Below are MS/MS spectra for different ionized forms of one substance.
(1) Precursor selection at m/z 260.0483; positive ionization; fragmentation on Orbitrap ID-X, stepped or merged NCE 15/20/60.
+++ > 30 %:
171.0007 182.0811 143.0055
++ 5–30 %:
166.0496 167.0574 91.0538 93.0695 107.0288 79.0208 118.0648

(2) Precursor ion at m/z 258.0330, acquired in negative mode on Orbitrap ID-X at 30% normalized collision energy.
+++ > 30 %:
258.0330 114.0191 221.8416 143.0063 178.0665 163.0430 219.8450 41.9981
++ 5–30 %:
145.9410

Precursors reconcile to 259.0410 from 260.0483 as [M+H]+; 259.0403 from 258.0330 as [M-H]-.
Q: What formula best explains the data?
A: C11H11ClFNO3
Q: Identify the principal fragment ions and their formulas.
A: from the [M-H]- precursor, 178.0665 C10H9FNO-, 163.0430 C9H6FNO-, 143.0063 C7H5ClF-, 114.0191 C4H4NO3-, 41.9981 CNO-
Q: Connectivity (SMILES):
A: Cc1cc(C(=O)NC(C)C(=O)O)c(Cl)cc1F
